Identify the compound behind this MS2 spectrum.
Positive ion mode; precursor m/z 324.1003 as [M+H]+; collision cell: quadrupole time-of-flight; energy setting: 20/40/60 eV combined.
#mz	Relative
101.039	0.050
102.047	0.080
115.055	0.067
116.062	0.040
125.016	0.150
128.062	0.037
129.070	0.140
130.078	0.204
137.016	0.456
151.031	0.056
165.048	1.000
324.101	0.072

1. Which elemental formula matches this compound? C16H18ClNO4
2. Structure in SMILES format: O=C(O)C1CN(C(=O)C2(c3ccc(Cl)cc3)CCC2)CCO1
